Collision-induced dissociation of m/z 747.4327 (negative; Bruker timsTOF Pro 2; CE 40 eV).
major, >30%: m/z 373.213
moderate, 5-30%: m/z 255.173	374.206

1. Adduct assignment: [2M-H]-
2. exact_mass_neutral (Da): 374.2206
3. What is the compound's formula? C21H30N2O4
4. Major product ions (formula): 373.213 C21H29N2O4-, 255.173 C13H23N2O3-
5. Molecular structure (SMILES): CCC(CC)(CC(=O)O)NC(=O)C1CCCN(C(=O)Cc2ccccc2)C1
